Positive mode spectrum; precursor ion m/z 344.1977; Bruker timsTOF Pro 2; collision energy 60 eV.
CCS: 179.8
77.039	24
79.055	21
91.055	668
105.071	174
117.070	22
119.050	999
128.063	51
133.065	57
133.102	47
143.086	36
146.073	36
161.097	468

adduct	[M+H]+
formula	C19H25N3O3
precursor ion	C19H26N3O3+
fragments	161.097 C11H13O+, 133.065 C9H9O+, 119.050 C8H7O+, 105.071 C8H9+, 91.055 C7H7+
diagnostic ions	91.055 = benzyl/tropylium; 77.039 = phenyl
groups	methoxy; tertiary amine; benzene ring; pyrrolidine
smiles	COC1CC(c2nnc(C)o2)N(Cc2cccc3c2OC(C)(C)C3)C1
